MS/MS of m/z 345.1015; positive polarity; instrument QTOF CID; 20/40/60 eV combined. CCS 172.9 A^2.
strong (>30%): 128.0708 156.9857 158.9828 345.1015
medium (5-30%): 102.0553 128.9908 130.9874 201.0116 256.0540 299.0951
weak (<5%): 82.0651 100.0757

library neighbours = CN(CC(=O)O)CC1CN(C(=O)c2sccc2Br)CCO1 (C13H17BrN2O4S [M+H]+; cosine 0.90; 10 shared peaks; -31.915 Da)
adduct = [M+H]+
formula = C15H18ClFN2O4
fragments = 299.0951 C14H17ClFN2O2+; 256.0540 C12H12ClFNO2+; 156.9857 C7H3ClFO+; 128.9908 C6H3ClF+; 128.0708 C6H10NO2+
neutral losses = CH2O2 (formic acid (or H2O + CO)) to 299.0951
smiles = CN(CC(=O)O)CC1CN(C(=O)c2ccc(Cl)cc2F)CCO1
